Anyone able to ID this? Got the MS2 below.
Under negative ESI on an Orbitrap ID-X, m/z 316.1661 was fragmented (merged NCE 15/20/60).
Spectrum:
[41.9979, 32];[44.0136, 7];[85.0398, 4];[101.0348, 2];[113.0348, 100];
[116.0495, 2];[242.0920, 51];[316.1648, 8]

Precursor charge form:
[M-H]-
Monoisotopic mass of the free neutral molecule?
317.1739
What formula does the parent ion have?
C17H22N3O3-
For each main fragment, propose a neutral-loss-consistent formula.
242.0920 C13H12N3O2-; 113.0348 C4H5N2O2-; 41.9979 CNO-
Which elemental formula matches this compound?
C17H23N3O3
Degrees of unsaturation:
8
Annotated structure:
CNC(=O)C(Cc1c[nH]c2ccccc12)NC(=O)OC(C)(C)C
